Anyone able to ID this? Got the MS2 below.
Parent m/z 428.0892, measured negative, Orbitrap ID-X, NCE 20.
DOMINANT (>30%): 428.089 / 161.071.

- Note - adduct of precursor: [M-H]-
- Formula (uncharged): C18H18F3N3O4S
- Moieties: sulfonamide; benzene ring; furan; pyrazole; trifluoromethyl
- Annotated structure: Cc1nn(CCNS(=O)(=O)c2ccc(OC(F)(F)F)cc2)c(C)c1-c1ccco1
